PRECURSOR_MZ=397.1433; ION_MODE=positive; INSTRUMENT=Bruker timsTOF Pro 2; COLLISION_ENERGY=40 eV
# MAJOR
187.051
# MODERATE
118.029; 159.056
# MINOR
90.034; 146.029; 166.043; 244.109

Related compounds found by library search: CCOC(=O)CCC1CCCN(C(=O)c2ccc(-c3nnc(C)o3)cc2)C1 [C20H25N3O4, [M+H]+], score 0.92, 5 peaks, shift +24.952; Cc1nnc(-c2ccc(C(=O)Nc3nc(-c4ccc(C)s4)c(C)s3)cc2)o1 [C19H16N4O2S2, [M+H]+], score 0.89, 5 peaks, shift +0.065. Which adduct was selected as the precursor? [M+H]+. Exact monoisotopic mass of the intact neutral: 396.1353. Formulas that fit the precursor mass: C21H21ClN4O2 (+1.8 ppm), C13H25ClF4N4OS (-3.4 ppm), C10H23ClF2N6O6 (+6.2 ppm), C17H16F4N6O (+9.7 ppm); 160 CHNOPSFCl formulas within 10 ppm. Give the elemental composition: C21H21ClN4O2. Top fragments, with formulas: 244.109 C13H14N3O2+; 187.051 C10H7N2O2+; 159.056 C9H7N2O+; 118.029 C7H4NO+; 90.034 C6H4N+. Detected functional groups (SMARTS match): amide, aniline nitrogen, benzene ring, aryl chloride. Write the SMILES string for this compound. Cc1nnc(-c2ccc(C(=O)N3CCCN(c4ccccc4Cl)CC3)cc2)o1.
